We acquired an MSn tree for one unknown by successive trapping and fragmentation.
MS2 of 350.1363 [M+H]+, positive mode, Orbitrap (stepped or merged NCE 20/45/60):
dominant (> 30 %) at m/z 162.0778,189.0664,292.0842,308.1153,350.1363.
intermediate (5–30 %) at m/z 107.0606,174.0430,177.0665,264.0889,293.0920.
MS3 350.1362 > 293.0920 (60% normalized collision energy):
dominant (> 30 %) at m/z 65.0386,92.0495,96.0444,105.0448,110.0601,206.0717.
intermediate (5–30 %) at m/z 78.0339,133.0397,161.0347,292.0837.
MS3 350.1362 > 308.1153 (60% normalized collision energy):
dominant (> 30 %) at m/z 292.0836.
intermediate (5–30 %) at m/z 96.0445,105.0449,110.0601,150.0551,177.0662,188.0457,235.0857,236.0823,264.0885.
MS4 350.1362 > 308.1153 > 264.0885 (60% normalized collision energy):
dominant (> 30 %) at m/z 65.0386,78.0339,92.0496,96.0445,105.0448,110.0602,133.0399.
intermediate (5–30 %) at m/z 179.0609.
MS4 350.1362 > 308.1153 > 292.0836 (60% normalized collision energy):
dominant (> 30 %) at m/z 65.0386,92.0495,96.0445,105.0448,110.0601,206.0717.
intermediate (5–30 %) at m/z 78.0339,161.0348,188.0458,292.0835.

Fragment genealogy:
C17H16N7O2+ -(CH2N2)-> C16H14N5O2+ -(CH4)-> C15H10N5O2+
Formula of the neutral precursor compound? C17H15N7O2. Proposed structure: COc1cc2ncnc(-n3nc(-c4ccccn4)nc3N)c2cc1OC.
